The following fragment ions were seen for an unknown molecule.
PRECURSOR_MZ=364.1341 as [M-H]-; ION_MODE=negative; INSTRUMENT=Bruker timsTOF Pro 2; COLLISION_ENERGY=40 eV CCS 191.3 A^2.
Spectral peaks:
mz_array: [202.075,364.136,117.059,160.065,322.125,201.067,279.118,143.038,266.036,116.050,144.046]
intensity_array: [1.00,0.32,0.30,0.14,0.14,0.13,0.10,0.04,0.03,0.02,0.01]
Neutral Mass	365.1409
Formula	C17H23N3O4S
Groups	imide; aniline nitrogen; sulfonamide; benzene ring; piperidine
Smiles	CC1CCCN(S(=O)(=O)Nc2ccc(C3CC(=O)NC(=O)C3)cc2)C1
Name	N-[4-(2,6-dioxopiperidin-4-yl)phenyl]-3-methylpiperidine-1-sulfonamide
